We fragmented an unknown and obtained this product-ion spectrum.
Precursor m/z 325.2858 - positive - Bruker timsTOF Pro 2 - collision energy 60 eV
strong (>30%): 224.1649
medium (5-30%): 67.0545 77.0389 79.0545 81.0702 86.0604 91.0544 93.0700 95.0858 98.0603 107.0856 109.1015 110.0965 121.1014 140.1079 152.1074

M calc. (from [M+H]+): 325.2858 - 1.0073 = 324.2785 Da
4 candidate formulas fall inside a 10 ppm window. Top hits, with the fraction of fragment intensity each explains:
C19H36N2O2 +2.6 ppm, 95%
C12H33FN8O +7.4 ppm, 0%
C14H34F2N6 -8.6 ppm, 0%
C24H36 -9.8 ppm, 44%
Second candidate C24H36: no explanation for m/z 224.1649. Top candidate C19H36N2O2: C13H22NO2+.
C19H36N2O2 was retained as the molecular formula: +2.6 ppm, RDBE 3, best fragment agreement.
Product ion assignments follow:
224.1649 C13H22NO2+, loss of C6H15N
95.0858 C7H11+, loss of C12H26N2O2
93.0700 C7H9+, loss of C12H28N2O2
81.0702 C6H9+, loss of C13H28N2O2
67.0545 C5H7+, loss of C14H30N2O2
Structural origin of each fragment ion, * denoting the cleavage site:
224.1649 *CCCC(=O)N1CCC2(CCOCC2)CC1
ID: CCCN(CCC)CCCC(=O)N1CCC2(CCOCC2)CC1  FORMULA: C19H36N2O2
